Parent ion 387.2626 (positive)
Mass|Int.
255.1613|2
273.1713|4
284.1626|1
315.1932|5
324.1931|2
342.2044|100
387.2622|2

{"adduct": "[M+H]+", "formula": "C19H30N8O", "smiles": "CN(C)CC1CC(O)CN1c1cc(N2CCC(Cn3cncn3)CC2)ncn1", "instrument": "Bruker timsTOF Pro 2", "collision_energy": "40 eV", "ccs": "199.3"}
